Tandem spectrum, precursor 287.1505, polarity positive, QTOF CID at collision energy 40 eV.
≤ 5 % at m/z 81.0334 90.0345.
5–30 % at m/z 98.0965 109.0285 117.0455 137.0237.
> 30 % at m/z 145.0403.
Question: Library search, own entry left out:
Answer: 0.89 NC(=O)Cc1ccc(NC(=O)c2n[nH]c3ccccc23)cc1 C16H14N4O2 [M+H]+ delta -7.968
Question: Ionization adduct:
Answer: [M+H]+
Question: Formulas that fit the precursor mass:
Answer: C15H18N4O2 (+0.9 ppm), C13H23N2O3P (-4.9 ppm), C12H24F2O3S (+6.3 ppm), C9H23ClN4O4 (+8.5 ppm), C11H24ClFN2O3 (-9.5 ppm); 24 CHNOPSFCl formulas within 10 ppm
Question: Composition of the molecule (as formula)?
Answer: C15H18N4O2
Question: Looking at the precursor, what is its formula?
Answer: C15H19N4O2+
Question: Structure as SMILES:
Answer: CC1CCN(C(=O)c2cc3cccnc3[nH]2)C(C(N)=O)C1
